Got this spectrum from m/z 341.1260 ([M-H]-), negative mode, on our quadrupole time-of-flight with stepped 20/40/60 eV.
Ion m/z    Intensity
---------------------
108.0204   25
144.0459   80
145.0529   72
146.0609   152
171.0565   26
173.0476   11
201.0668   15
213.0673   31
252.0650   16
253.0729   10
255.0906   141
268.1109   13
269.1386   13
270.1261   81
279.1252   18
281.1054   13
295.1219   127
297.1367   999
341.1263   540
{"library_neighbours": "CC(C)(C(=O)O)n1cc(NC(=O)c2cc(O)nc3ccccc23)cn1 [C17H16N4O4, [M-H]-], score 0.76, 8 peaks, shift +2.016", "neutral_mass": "342.1328", "formula": "C17H18N4O4", "fragments": "297.1367 C16H17N4O2-, 295.1219 C16H15N4O2-, 270.1261 C15H16N3O2-, 255.0906 C13H11N4O2-, 146.0609 C9H8NO-, 144.0459 C9H6NO-", "groups": "carboxylic acid; amide; lactam; benzene ring; pyrazole", "name": "2-methyl-2-[4-(2-oxo-1,2,3,4-tetrahydroquinoline-6-amido)-1H-pyrazol-1-yl]propanoic acid", "smiles": "c1nn(C(C)(C)C(=O)O)cc1NC(=O)c1ccc2c(c1)CCC(=O)N2"}
